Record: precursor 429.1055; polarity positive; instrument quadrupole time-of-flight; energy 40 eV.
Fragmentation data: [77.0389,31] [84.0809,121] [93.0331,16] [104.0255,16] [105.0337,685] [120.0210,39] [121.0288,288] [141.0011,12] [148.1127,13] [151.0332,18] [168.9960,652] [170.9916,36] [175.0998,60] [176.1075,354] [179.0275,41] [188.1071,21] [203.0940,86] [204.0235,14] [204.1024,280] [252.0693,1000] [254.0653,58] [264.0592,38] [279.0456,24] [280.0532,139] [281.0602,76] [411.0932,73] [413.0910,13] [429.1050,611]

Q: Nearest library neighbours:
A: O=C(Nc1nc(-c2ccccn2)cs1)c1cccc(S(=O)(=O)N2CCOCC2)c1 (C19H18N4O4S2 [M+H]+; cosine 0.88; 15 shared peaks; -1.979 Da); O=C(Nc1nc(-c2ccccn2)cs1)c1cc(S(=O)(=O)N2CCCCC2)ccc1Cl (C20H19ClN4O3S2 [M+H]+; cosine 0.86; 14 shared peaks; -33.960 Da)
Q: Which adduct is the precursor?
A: [M+H]+
Q: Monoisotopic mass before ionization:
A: 428.0977
Q: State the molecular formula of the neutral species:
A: C20H20N4O3S2
Q: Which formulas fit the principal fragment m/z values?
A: 280.0532 C15H10N3OS+, 252.0693 C12H14NO3S+, 168.9960 C7H5O3S+, 105.0337 C7H5O+, 84.0809 C5H10N+
Q: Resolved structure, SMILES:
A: O=C(Nc1nc(-c2ccccn2)cs1)c1cccc(S(=O)(=O)N2CCCCC2)c1
